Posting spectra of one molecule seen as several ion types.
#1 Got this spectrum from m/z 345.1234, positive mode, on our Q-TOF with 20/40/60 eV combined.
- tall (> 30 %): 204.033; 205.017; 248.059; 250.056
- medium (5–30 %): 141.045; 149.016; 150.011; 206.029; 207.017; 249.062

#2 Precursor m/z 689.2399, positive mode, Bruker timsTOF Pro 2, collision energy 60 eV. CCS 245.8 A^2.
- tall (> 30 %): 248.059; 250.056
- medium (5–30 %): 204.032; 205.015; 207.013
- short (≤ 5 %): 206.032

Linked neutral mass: 344.1161 from 345.1234 as [M+H]+, 344.1163 from 689.2399 as [2M+H]+
Assigned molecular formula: C16H17ClN6O. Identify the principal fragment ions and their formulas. from the [M+H]+ precursor, 248.059 C12H11ClN3O+; 205.017 C10H6ClN2O+; 204.033 C10H7ClN3+; 141.045 C9H5N2+. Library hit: 5-(2-chlorophenyl)-N-[2-(3-ethyl-4H-1,2,4-triazol-4-yl)ethyl]-1H-pyrazole-3-carboxamide. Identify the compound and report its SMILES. CCc1nncn1CCNC(=O)c1cc(-c2ccccc2Cl)[nH]n1.
